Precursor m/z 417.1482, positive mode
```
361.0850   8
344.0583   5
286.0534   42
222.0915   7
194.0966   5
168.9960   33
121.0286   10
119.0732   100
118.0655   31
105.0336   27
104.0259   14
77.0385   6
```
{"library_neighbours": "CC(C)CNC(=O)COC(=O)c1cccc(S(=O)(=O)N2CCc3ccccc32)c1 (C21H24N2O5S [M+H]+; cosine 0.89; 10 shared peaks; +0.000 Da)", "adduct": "[M+H]+", "formula": "C21H24N2O5S", "fragments": "286.0534 C15H12NO3S+, 168.9960 C7H5O3S+, 119.0732 C8H9N+, 118.0655 C8H8N+, 105.0336 C7H5O+", "smiles": "CC(C)(C)NC(=O)COC(=O)c1cccc(S(=O)(=O)N2CCc3ccccc32)c1", "name": "(tert-butylcarbamoyl)methyl 3-(2,3-dihydro-1H-indole-1-sulfonyl)benzoate", "instrument": "Bruker timsTOF Pro 2", "collision_energy": "stepped 20/40/60 eV", "ccs": "205.2"}
